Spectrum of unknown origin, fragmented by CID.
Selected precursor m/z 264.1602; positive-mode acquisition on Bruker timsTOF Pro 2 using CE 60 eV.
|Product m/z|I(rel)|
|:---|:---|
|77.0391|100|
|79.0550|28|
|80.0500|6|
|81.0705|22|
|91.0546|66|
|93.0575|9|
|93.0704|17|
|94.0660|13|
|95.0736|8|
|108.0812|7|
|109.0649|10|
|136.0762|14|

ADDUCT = [M+H]+
FORMULA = C15H21NO3
SMILES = O=C(O)C1CC12CCN(C(=O)CC1C=CCC1)CC2
